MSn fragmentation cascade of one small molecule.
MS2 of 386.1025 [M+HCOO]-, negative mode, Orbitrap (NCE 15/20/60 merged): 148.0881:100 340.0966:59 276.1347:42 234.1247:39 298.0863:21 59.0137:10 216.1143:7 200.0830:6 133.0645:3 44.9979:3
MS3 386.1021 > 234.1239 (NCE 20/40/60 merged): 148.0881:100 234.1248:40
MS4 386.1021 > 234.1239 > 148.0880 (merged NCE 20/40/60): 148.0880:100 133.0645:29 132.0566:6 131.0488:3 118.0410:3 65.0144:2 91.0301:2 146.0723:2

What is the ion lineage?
C15H20N3O7S- -(C3H4O5S)-> C12H16N3O2- -(C4H6O2)-> C8H10N3-
Q: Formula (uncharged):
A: C14H19N3O5S
Q: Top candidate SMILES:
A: CC(=O)OC(C)(C)C(=O)Nc1ccc2c(c1)N(C)S(=O)(=O)N2C
